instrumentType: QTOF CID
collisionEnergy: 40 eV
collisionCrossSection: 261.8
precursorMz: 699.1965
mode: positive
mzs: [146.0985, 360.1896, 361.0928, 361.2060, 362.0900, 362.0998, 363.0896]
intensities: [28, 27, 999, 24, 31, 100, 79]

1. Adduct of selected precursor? [2M+Na]+
2. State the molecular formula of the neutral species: C16H19ClN2O4
3. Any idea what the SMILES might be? CC(=O)NC(CC(=O)N1CCC(C(=O)O)C1)c1ccc(Cl)cc1
